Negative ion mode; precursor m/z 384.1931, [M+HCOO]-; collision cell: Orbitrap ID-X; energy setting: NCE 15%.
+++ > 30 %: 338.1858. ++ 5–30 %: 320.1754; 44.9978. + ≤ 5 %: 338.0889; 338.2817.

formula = C20H25N3O2
fragments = 338.1858 C20H24N3O2-; 320.1754 C20H22N3O-
groups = amide; aniline nitrogen; benzene ring
smiles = Cc1ccc(C(=O)NCCCCCC(=O)Nc2ccccc2N)cc1
